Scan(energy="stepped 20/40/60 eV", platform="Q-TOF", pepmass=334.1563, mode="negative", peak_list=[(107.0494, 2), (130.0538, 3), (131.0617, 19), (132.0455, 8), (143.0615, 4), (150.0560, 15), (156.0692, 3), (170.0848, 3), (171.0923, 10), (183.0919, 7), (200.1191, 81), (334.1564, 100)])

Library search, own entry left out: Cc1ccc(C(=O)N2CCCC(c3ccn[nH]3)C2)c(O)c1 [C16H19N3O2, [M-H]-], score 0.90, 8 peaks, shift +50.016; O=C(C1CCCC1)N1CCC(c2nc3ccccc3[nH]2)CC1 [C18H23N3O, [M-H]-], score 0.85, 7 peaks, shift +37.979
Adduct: [M-H]-
Mass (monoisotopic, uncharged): 335.1634
Elemental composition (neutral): C20H21N3O2
What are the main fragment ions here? 200.1191 C12H14N3-, 150.0560 C8H8NO2-, 131.0617 C8H7N2-
Index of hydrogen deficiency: 12
Structure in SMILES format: Cc1ccc(O)c(C(=O)N2CCCC(c3nc4ccccc4[nH]3)C2)c1
